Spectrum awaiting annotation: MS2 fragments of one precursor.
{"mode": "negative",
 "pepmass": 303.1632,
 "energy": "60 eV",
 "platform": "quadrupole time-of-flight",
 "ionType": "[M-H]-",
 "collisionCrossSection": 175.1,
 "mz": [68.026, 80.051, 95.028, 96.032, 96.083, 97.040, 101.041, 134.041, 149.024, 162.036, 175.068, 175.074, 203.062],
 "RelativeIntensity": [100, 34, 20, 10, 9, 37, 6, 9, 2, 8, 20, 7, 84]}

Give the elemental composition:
C16H21FN4O
Proposed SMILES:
CC(C)(C)CC(NC(=O)Cn1ccnn1)c1ccc(F)cc1
